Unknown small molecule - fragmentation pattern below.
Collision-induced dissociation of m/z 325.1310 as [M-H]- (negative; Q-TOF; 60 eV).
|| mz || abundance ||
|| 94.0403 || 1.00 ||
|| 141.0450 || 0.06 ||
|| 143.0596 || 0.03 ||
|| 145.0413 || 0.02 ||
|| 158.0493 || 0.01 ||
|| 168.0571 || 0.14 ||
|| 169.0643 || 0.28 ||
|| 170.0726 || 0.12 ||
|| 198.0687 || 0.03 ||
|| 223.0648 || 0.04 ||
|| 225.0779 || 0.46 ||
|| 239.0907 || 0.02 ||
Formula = C17H18N4O3
Smiles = O=C(O)C1CCCN(C(=O)c2cccc(Nc3cnccn3)c2)C1
